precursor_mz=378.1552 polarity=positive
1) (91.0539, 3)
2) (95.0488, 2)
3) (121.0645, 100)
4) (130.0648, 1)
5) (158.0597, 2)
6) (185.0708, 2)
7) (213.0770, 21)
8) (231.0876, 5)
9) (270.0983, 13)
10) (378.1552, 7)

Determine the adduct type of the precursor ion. [M+H]+
Neutral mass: 377.1488
Chemical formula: C20H19N5O3
Write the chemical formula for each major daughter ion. 270.0983 C13H12N5O2+; 121.0645 C8H9O+; 91.0539 C7H7+
Are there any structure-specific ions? 121.0645 = methoxybenzyl, 91.0539 = benzyl/tropylium
Report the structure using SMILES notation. COc1ccc(Cn2c(=O)n(C)c(=O)c3c(Nc4ccccc4)[nH]nc32)cc1
Instrument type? Orbitrap ID-X
Which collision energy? merged NCE 20/30/60
